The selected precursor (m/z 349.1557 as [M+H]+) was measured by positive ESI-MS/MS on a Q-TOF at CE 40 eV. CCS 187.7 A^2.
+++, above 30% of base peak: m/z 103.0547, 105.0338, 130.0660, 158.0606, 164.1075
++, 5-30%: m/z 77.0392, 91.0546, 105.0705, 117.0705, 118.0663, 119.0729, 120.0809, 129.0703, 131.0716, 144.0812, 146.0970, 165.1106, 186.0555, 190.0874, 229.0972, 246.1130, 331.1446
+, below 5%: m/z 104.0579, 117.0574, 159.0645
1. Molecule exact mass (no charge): 348.1474
2. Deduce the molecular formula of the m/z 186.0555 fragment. C11H8NO2+
3. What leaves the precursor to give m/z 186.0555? C10H13NO
4. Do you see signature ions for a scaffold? 91.0546 = benzyl/tropylium
5. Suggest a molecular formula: C21H20N2O3
6. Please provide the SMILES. C(C(=O)N1CCOC(c2ccccc2)C1)c1coc(-c2ccccc2)n1
